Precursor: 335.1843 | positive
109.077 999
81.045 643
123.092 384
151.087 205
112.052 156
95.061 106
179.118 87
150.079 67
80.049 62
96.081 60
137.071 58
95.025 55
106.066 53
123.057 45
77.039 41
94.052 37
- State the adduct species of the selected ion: [M+H]+
- Monoisotopic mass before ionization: 334.1753
- Possible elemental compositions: C13H19FN10 (-2.4 ppm), C15H22N6O3 (+5.0 ppm), C20H22N4O (-7.0 ppm); 32 CHNOPSFCl formulas within 10 ppm
- Give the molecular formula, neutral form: C15H22N6O3
- Fragment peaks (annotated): 123.092 C7H11N2+, 109.077 C6H9N2+, 81.045 C4H5N2+
- Degrees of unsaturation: 8
- SMILES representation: C1COC(c2cnn(CC)c2)C(NC(=O)Cn2ncn(C)c2=O)C1
- Name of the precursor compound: N-[(2R,3S)-2-(1-ethyl-1H-pyrazol-4-yl)oxan-3-yl]-2-(4-methyl-5-oxo-4,5-dihydro-1H-1,2,4-triazol-1-yl)acetamide
- MS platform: Bruker timsTOF Pro 2
- CE: 60 eV
- CCS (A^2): 170.8
